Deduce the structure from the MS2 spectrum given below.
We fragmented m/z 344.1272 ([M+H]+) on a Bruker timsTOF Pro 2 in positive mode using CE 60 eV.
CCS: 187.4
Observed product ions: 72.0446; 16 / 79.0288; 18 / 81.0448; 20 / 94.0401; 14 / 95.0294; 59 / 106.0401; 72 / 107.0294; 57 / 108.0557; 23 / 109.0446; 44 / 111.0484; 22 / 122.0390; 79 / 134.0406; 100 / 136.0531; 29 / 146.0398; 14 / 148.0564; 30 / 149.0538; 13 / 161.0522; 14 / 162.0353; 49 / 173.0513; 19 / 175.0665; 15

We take [M+H]+, so the intact neutral weighs 344.1272 - 1.0073 = 343.1199 Da.
Considering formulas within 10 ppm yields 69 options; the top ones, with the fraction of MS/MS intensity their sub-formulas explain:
C12H15F2N7O3 -1.5 ppm, 100%
C15H14FN7O2 +1.8 ppm, 98%
C13H19FN5O3P -3.0 ppm, 100%
The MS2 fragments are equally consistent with C15H14FN7O2 and with C12H15F2N7O3; C15H14FN7O2 is the formula (+1.8 ppm, RDBE 12).
The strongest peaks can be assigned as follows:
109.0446 C7H6F+, loss of C8H9N7O2; fluorobenzyl
108.0557 C5H6N3+, loss of C10H9FN4O2
106.0401 C5H4N3+, loss of C10H11FN4O2
95.0294 C6H4F+, loss of C9H11N7O2
94.0401 C4H4N3+, loss of C11H11FN4O2
81.0448 C4H5N2+, loss of C11H10FN5O2
79.0288 C4H3N2+, loss of C11H12FN5O2
72.0446 C3H6NO+, loss of C12H9FN6O
The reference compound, CNC(=O)Cn1cc(NC(=O)c2cn(-c3ccc(F)cc3)nn2)cn1, has the formula C15H14FN7O2.
